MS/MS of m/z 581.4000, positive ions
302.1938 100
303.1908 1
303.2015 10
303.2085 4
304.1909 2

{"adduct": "[2M+Na]+", "formula": "C14H25N5O", "instrument": "Bruker timsTOF Pro 2", "collision_energy": "40 eV", "ccs": "240.2"}
